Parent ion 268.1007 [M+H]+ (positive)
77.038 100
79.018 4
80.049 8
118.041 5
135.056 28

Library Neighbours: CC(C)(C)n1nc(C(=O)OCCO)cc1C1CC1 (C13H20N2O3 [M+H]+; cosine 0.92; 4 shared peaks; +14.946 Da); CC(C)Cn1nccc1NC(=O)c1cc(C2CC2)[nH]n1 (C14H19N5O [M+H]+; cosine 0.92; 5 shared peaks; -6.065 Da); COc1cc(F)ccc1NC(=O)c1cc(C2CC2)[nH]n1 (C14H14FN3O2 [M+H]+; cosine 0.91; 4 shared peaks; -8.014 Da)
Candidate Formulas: C11H11F2N5O (+1.0 ppm), C11H19F2NS2 (+2.7 ppm), C11H14FN5S (-7.4 ppm), C9H17NO8 (-7.5 ppm), C5H13F4N5O3 (-7.6 ppm); 16 CHNOPSFCl formulas within 10 ppm
Formula: C11H11F2N5O
Fragments: 135.056 C7H7N2O+
Groups: amide; pyrazole
Smiles: O=C(Nc1cnn(C(F)F)c1)c1cc(C2CC2)[nH]n1
Instrument: Bruker timsTOF Pro 2
Collision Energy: 60 eV
Ccs: 161.9
